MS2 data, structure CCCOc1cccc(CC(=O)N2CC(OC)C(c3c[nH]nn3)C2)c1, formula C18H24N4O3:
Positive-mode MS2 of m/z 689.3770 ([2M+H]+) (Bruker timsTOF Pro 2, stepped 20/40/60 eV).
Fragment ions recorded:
345.193 100
169.109 28
149.097 5
109.077 4
137.082 3
112.076 2
